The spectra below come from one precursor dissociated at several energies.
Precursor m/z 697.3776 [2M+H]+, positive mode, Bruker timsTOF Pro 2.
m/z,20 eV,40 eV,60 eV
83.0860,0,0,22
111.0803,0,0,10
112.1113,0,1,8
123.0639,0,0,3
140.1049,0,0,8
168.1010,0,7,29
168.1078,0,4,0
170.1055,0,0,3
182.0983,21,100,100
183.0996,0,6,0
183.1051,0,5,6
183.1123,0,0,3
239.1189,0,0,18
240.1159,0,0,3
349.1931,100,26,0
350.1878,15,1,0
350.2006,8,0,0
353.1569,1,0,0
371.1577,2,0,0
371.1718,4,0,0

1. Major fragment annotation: 239.1189 C12H16FN2O2+, 168.1010 C9H14NO2+, 111.0803 C7H11O+, 83.0860 C6H11+
2. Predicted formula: C19H25FN2O3
3. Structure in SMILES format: O=C(NCC(=O)N1CCOC(c2cccc(F)c2)C1)C1CCCCC1
